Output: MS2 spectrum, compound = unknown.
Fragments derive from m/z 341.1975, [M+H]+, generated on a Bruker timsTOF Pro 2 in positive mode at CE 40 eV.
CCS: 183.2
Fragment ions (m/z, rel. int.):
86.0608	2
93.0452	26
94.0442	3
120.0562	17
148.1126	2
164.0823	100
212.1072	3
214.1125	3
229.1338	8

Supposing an [M+H]+ ion, M works out to 341.1975 - 1.0073 = 340.1902 Da.
Of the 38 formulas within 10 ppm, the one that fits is C19H24N4O2 (+0.9 ppm, RDBE 10).
Taking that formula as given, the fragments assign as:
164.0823 C8H10N3O+, loss of C11H15NO
120.0562 C6H6N3+, loss of C13H19NO2
Proposed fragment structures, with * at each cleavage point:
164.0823 *c1ccnc(N2CCOCC2)n1
Hit: N-methyl-2-(morpholin-4-yl)-N-[3-(propan-2-yl)phenyl]pyrimidine-4-carboxamide, C19H24N4O2, CC(C)c1cccc(N(C)C(=O)c2ccnc(N3CCOCC3)n2)c1
